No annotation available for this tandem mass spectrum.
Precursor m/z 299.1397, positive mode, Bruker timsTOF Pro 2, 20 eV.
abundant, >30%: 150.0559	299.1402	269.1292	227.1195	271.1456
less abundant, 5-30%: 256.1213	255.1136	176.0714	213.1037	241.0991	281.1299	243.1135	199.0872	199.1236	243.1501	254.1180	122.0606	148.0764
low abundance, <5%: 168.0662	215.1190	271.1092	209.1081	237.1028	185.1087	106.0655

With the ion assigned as [M+H-H2O]+, the free molecule has mass 299.1397 + 17.0033 = 316.1430.
Even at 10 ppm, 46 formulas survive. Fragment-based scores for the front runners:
C17H20N2O4 +2.2 ppm, 100%
C11H21N6O3P +5.4 ppm, 100%
C10H17FN8O3 +7.0 ppm, 100%
Tie-break: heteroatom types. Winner C17H20N2O4 (+2.2 ppm, RDBE 9); runner-up C11H21N6O3P needs more element kinds.
Assign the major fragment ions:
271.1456 C16H19N2O2+, loss of carbon monoxide (CO)
269.1292 C16H17N2O2+, loss of formaldehyde (CH2O)
256.1213 C15H16N2O2+, loss of C2H3O
227.1195 C14H15N2O+, loss of C3H4O2
150.0559 C8H8NO2+, loss of C9H11NO
Fragments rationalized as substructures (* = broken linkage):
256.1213 *Cc1cc(NC(=O)c2noc3c2CCCC3)ccc1*
150.0559 *C(=O)c1noc2c1CCCC2
These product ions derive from c12onc(C(=O)Nc3ccc(OCC)c(CO)c3)c1CCCC2, molecular formula C17H20N2O4.
